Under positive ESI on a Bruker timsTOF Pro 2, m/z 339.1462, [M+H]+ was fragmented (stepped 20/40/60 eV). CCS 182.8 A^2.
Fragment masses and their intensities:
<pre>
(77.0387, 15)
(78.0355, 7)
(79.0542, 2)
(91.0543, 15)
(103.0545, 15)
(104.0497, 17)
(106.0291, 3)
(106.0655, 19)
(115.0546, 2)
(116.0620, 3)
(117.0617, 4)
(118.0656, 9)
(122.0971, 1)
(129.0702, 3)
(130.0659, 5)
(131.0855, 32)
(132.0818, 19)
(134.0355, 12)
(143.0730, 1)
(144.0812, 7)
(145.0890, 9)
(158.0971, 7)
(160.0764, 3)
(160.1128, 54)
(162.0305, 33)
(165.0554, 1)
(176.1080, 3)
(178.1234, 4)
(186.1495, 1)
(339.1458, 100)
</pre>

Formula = C18H18N4O3
Smiles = O=C(OCC1CCN(c2ccccc2)C1)c1ccc2n[nH]c(=O)n2c1
